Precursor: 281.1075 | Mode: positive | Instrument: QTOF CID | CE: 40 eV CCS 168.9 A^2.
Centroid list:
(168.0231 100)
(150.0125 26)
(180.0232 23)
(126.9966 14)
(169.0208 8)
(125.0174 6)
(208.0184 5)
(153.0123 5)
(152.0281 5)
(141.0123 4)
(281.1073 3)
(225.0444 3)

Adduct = [M+H]+
Formula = C12H16N4O2S
Smiles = CCC(C)NC(=O)Cn1cnc2snc(C)c2c1=O
